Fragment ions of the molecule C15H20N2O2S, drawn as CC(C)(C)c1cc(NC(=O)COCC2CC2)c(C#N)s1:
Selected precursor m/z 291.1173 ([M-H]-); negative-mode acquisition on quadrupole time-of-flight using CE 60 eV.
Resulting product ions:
Mass	int
95.979	13
105.975	10
109.012	16
130.029	4
131.040	4
131.061	15
137.027	7
148.994	6
163.033	100
164.017	22
164.045	7
171.054	8
179.065	60
189.012	10
275.086	81
